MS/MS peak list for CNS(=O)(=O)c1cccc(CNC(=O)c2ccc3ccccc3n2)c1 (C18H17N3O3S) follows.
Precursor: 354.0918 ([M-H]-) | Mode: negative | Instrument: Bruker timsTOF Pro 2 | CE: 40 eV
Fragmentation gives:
93.9972   43 (CH4NO2S-), 106.0659   3 (C7H8N-), 131.0359   3 (C8H5NO-), 131.0639   2, 132.0430   3, 133.0769   29, 147.0305   2, 147.0355   5, 154.0109   6, 161.0714   5, 161.0738   3, 170.0283   100 (C7H8NO2S-), 171.0552   5 (C10H7N2O-), 197.0399   50, 225.0343   94 (C9H9N2O3S-)
CCS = 192.8
